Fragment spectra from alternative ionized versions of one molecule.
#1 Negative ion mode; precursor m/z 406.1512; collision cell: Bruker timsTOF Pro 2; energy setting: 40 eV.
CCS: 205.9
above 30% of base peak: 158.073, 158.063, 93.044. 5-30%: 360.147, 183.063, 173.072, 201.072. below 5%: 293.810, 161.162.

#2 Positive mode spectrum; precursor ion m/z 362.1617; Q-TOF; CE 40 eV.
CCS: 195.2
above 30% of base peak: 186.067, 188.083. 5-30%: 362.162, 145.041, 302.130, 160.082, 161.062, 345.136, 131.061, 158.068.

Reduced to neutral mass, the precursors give 361.1530 from 406.1512 as [M+HCOO]-; 361.1544 from 362.1617 as [M+H]+.
Q: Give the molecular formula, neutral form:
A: C20H19N5O2
Q: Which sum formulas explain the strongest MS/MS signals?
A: from the [M+H]+ precursor, 345.136 C20H17N4O2+, 302.130 C19H16N3O+, 188.083 C10H10N3O+, 186.067 C10H8N3O+, 145.041 C8H5N2O+
Q: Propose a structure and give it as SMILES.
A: Cc1c(C(=O)N2CCc3c(cccc3C(N)=O)C2)cnn1-c1ccncc1
